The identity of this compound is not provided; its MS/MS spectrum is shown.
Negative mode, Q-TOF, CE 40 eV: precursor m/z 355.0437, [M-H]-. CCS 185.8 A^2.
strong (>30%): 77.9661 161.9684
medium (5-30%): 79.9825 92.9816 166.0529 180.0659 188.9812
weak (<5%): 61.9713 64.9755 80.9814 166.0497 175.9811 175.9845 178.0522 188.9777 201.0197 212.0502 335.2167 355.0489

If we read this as [M-H]-, the neutral should be 355.0437 + 1.0073 = 356.0510 Da.
How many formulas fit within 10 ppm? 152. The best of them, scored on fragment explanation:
C9H11F3N6O4S -1.4 ppm, 100%
C12H10F2N6O3S +1.9 ppm, 100%
C14H16N2O5S2 +2.6 ppm, 99%
Result: C14H16N2O5S2 (+2.6 ppm, RDBE 8). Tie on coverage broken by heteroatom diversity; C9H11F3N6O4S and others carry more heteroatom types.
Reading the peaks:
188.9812 C5H5N2O2S2-, loss of C9H10O3
180.0659 C9H10NO3-, loss of C5H5NO2S2
161.9684 C4H4NO2S2-, loss of C10H11NO3
92.9816 C5HS-, loss of C9H14N2O5S
79.9825 H2NO2S-, loss of C14H13NO3S
77.9661 NO2S-, loss of C14H15NO3S
Candidate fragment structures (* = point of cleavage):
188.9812 *NCc1ccc(S(N)(=O)=O)s1
180.0659 *NC(=O)c1cc(OC)cc(OC)c1
161.9684 *c1ccc(S(N)(=O)=O)s1
92.9816 *Cc1ccc(*)s1
Final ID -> COc1cc(OC)cc(C(=O)NCc2ccc(S(N)(=O)=O)s2)c1 | C14H16N2O5S2
